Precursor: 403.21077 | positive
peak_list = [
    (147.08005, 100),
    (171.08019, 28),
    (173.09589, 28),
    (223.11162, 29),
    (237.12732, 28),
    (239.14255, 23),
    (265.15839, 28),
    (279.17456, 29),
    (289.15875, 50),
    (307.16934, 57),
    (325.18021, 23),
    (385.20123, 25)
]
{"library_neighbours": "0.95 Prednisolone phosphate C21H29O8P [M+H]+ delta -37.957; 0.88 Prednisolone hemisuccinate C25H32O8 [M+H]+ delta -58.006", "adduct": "[M+H]+", "formula": "C23H30O6", "class": "Pregnane steroids", "name": "prednisolone acetate", "smiles": "CC(=O)OCC(=O)C1(O)CCC2C3CCC4=CC(=O)C=CC4(C)C3C(O)CC21C", "reported_from": "Rehmannia glutinosa", "instrument": "Orbitrap ID-X", "collision_energy": "20% (normalized)"}
